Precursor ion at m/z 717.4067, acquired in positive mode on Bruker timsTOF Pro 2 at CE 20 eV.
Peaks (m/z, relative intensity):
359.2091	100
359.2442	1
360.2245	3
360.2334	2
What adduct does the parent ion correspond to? [2M+H]+. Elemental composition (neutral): C19H26N4O3. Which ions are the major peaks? 359.2091 C19H27N4O3+.
